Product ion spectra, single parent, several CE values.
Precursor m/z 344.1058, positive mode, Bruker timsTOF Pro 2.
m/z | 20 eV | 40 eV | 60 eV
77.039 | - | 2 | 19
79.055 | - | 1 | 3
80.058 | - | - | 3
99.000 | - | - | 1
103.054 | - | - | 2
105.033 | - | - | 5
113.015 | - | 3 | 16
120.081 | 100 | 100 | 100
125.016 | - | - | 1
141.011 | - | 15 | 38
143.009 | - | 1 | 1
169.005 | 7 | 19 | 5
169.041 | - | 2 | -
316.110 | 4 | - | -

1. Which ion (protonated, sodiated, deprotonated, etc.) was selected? [M+H-NH3]+
2. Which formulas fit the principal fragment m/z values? 169.005 C8H6ClO2+; 141.011 C7H6ClO+; 120.081 C8H10N+; 113.015 C6H6Cl+; 77.039 C6H5+
3. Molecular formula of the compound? C19H21ClN2O3
4. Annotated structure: CCOc1c(Cl)cccc1CC(=O)NC(C)(C(N)=O)c1ccccc1
